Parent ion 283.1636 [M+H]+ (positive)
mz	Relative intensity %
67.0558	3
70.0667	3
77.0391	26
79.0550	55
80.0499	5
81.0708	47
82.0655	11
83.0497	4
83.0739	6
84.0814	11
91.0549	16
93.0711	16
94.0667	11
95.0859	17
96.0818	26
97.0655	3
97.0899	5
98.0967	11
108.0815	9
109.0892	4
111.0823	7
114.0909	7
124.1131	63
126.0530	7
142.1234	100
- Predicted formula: C12H21F3N2O2
- Assign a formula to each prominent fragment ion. 142.1234 C8H16NO+, 124.1131 C8H14N+, 81.0708 C6H9+
- In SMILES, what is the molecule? CN(CC(F)(F)F)C(=O)CN1CCCC(CCO)C1
- Instrument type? Bruker timsTOF Pro 2
- CE: 60 eV
- CCS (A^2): 161.4
